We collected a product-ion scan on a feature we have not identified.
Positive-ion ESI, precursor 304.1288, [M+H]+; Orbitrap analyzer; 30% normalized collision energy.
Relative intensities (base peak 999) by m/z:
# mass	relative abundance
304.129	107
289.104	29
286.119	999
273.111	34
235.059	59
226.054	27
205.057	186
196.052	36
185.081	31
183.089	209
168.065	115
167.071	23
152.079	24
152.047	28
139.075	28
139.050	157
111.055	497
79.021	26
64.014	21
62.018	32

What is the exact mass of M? 303.1219. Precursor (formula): C15H18N3O4+. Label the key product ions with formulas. 286.119 C15H16N3O3+; 273.111 C14H15N3O3+; 183.089 C9H13NO3+; 168.065 C8H10NO3+. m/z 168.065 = C8H10NO3+. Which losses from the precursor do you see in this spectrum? H2O (water) to 286.119. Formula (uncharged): C15H17N3O4. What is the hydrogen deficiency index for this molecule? 9. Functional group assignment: amide; methoxy; benzene ring. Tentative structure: COc1c(OC)cc(NC(=O)c2cncc(C)n2)cc1OC.
